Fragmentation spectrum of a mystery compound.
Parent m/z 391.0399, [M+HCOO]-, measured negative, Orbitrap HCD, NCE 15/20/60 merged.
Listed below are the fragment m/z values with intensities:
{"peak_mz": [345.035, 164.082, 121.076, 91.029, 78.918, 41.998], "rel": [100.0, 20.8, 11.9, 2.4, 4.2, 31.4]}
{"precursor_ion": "C16H16BrN4O3-", "fragments": "345.035 C15H14BrN4O-, 164.082 C8H10N3O-, 121.076 C7H9N2-, 78.918 Br-, 41.998 CNO-", "diagnostic_ions": "78.918 = bromide; 41.998 = cyanate", "formula": "C15H15BrN4O", "rdbe": "10", "groups": "amide; benzene ring; pyrazole; aryl bromide", "smiles": "O=C(NN=Cc1ccc(Br)cc1)c1n[nH]c2c1CCCC2"}
